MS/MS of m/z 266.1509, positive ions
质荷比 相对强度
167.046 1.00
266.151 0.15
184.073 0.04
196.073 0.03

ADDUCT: [M+H]+
FORMULA: C13H19N3O3
PRECURSOR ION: C13H20N3O3+
FRAGMENTS: 196.073 C8H10N3O3+; 184.073 C7H10N3O3+; 167.046 C7H7N2O3+
SMILES: COc1ncnc(OC)c1C(=O)N1CCC1C(C)C
INSTRUMENT: Bruker timsTOF Pro 2
COLLISION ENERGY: 20 eV
CCS: 156.8
